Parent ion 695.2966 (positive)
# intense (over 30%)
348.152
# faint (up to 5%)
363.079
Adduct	[2M+H]+
Formula	C18H19F2N3O2
Fragments	348.152 C18H20F2N3O2+
Instrument	Bruker timsTOF Pro 2
Collision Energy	20 eV
Ccs	247.0
